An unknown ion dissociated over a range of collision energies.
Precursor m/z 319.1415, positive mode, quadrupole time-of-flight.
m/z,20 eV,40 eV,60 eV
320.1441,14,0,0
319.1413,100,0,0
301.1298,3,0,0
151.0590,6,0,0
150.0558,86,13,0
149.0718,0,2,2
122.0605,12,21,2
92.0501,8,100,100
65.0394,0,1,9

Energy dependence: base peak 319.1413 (C15H19N4O4+) at low CE -> 92.0501 (C6H6N+) at high CE.
Identify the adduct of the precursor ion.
[M+H]+
Which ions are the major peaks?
150.0558 C8H8NO2+; 122.0605 C7H8NO+; 92.0501 C6H6N+
Determine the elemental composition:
C15H18N4O4
Structure, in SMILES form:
COc1cc(C)cnc1C(=O)NC1COCC1Oc1cn[nH]c1
